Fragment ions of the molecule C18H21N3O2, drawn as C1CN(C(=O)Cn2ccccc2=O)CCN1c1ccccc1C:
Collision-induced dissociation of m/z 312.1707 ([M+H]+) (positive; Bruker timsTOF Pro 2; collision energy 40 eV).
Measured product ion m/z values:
177.1391 186 C11H17N2+
136.0400 826 C7H6NO2+
134.0969 118 C9H12N+
108.0446 999 C6H6NO+
80.0496 416 C5H6N+
78.0341 59 C5H4N+
Collision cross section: 165.9
